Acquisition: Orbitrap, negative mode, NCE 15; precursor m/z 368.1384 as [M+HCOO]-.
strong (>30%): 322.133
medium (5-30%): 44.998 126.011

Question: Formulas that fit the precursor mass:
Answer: C16H22ClN3O2 (+0.4 ppm), C9H22ClN9S (-1.7 ppm), C14H18FN5O3 (+2.6 ppm), C14H27ClNO3P (-4.7 ppm); 16 CHNOPSFCl formulas within 5 ppm
Question: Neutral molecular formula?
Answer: C16H22ClN3O2
Question: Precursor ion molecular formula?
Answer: C17H23ClN3O4-
Question: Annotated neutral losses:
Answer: CH2O2 (formic acid from the adduct) to 322.133
Question: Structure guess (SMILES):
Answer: O=C(NCC1(N2CCOCC2)CCC1)Nc1ccccc1Cl
